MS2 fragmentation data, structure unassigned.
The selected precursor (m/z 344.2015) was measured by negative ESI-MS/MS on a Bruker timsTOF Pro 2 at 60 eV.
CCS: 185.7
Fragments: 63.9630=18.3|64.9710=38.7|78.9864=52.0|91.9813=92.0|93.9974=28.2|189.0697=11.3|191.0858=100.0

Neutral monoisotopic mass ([M-H]-): 344.2015 + 1.0073 = 345.2088 Da
Mass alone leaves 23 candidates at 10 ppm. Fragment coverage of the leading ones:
C16H31N3O3S +0.5 ppm, 100%
C9H28FN9O2S +4.9 ppm, 100%
C12H30F2N5O2P -5.0 ppm, 80%
C10H29FN7O3P +9.9 ppm, 83%
Tie-break: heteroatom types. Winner C16H31N3O3S (+0.5 ppm, RDBE 3); runner-up C9H28FN9O2S needs more element kinds.
Which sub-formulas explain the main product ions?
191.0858 C7H15N2O2S-, loss of C9H15NO
93.9974 CH4NO2S-, loss of C15H26N2O
91.9813 CH2NO2S-, loss of C15H28N2O
78.9864 CH3O2S-, loss of C15H27N3O
64.9710 HO2S-, loss of C16H29N3O
Substructure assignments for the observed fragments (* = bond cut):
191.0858 *N1CCCCC1CNS(C)(=O)=O
93.9974 *NS(C)(=O)=O
91.9813 *NS(C)(=O)=O
78.9864 *S(C)(=O)=O
The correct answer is N-cyclooctyl-2-(methanesulfonamidomethyl)piperidine-1-carboxamide, C16H31N3O3S, SMILES CS(=O)(=O)NCC1CCCCN1C(=O)NC1CCCCCCC1.
